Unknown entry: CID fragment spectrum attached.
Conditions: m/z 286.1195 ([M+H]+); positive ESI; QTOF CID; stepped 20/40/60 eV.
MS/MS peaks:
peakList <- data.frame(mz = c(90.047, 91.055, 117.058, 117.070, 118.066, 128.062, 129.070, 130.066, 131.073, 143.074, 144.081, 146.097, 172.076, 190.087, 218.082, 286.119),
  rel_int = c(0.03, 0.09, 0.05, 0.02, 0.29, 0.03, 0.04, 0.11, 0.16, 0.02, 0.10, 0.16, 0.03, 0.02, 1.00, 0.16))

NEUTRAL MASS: 285.1113
PRECURSOR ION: C15H16N3O3+
FRAGMENTS: 218.082 C12H12NO3+, 131.073 C9H9N+, 118.066 C8H8N+
DIAGNOSTIC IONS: 91.055 = benzyl/tropylium
FORMULA: C15H15N3O3
RDBE: 10
GROUPS: carboxylic acid; lactam; benzene ring; pyrazole
SMILES: O=C(O)C1CC(=O)N(c2cccc(Cn3cccn3)c2)C1
